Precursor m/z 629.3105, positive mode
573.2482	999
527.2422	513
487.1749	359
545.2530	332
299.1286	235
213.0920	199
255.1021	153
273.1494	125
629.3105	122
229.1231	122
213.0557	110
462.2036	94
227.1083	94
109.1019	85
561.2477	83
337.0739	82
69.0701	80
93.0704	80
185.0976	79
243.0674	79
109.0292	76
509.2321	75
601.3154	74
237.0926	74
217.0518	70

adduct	[M+H]+
neutral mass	628.3036
candidate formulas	C32H37FN10O3 (-0.3 ppm), C40H41FN4S (-0.6 ppm), C38H44O8 (-0.6 ppm), C33H47F3O6S (-2.1 ppm); 290 CHNOPSFCl formulas within 5 ppm
formula	C38H44O8
fragments	299.1286 C18H19O4+; 255.1021 C16H15O3+; 213.0920 C14H13O2+
np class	Terpenoids / Meroterpenoids
smiles	C=C(C)C1CCC2(C)CC1c1c(O)c3c(c(CC=C(C)C)c1O2)OC12C(=CC4CC1C(C)(C)OC2(CC=C(C)C(=O)O)C4=O)C3=O
name	Gambogellic Acid
main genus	Garcinia
instrument	Orbitrap ID-X
collision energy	NCE 20/30/60 merged
